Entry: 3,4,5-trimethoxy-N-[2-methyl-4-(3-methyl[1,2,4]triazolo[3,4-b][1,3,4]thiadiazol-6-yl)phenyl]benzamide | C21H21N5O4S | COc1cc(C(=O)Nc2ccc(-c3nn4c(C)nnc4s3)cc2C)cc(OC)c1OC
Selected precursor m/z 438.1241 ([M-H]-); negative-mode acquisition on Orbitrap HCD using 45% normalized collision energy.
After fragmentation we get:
strong (>30%): 113.0050 295.0722 310.0959 325.1194 408.0777 [C19H14N5O4S-]
medium (5-30%): 135.0327 137.0242 281.0940 309.0871 422.0933 [C20H16N5O4S-] 423.1004 [C20H17N5O4S-]
weak (<5%): 57.9751 282.1018 378.0673 [C18H12N5O3S-] 393.0513 438.1239 [C21H20N5O4S-]
